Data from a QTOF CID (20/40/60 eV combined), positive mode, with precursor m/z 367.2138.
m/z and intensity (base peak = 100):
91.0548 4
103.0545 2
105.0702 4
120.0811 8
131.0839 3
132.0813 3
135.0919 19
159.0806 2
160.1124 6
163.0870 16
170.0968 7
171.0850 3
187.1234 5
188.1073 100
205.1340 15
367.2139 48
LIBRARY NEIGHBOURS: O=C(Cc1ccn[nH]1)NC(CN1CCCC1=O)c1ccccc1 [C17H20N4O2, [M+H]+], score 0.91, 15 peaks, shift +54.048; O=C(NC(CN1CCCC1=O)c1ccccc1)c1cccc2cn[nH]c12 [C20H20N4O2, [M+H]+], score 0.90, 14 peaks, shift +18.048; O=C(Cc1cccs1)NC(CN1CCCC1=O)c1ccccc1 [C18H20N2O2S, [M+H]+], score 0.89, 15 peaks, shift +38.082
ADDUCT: [M+H]+
FORMULA: C21H26N4O2
PRECURSOR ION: C21H27N4O2+
FRAGMENTS: 188.1073 C12H14NO+; 163.0870 C9H11N2O+; 135.0919 C8H11N2+
RDBE: 11
SMILES: O=C(Cc1n[nH]c2c1CCCC2)NC(CN1CCCC1=O)c1ccccc1
